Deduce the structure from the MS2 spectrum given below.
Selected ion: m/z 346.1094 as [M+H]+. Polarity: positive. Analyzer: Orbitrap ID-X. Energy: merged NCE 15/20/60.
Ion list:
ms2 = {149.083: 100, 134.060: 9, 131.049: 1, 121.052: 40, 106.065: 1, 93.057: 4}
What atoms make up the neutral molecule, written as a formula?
C18H19NO4S
Identify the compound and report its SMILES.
O=S(=O)(Nc1cccc2c1OCCC2)c1ccc2c(c1)CCCO2
